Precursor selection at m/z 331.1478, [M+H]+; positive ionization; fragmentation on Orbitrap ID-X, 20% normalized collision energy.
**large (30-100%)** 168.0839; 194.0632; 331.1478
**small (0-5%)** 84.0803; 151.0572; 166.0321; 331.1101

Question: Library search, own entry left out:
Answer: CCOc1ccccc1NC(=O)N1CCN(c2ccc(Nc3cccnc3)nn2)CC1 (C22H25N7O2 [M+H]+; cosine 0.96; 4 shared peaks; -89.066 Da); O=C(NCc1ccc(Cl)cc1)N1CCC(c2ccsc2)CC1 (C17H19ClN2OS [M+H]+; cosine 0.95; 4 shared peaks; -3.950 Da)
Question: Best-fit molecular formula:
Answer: C18H22N2O2S
Question: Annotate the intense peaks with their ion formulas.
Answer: 194.0632 C10H12NOS+; 168.0839 C9H14NS+; 84.0803 C5H10N+
Question: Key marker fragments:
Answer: 84.0803 = tetrahydropyridinium (piperidine type)
Question: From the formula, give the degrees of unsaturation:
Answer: 9
Question: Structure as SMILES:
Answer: CCOc1ccc(NC(=O)N2CCC(c3cccs3)CC2)cc1
